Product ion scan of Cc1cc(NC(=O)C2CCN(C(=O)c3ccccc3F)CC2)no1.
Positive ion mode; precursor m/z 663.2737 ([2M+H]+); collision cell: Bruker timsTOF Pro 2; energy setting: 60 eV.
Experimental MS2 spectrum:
above 30% of base peak at m/z 123.024.
5-30% at m/z 234.093, 206.094, 139.052.
below 5% at m/z 95.028.
